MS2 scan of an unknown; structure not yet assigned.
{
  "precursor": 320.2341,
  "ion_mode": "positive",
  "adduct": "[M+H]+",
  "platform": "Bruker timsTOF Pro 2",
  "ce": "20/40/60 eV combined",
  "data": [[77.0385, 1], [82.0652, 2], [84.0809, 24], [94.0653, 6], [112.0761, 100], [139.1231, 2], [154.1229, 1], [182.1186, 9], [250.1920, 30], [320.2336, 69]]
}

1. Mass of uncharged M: 319.2260
2. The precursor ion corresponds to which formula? C18H30N3O2+
3. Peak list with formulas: 250.1920 C14H24N3O+, 112.0761 C6H10NO+, 84.0809 C5H10N+
4. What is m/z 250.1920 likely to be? C14H24N3O+
5. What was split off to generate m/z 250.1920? C4H6O
6. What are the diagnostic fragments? 84.0809 = tetrahydropyridinium (piperidine type)
7. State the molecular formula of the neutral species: C18H29N3O2
8. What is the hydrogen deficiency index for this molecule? 6
9. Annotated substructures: amide, nitrile, piperidine
10. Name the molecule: N-(2-cyanoethyl)-N-(cyclobutylmethyl)-1-(2-methylpropanoyl)piperidine-4-carboxamide
11. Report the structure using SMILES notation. CC(C)C(=O)N1CCC(C(=O)N(CCC#N)CC2CCC2)CC1
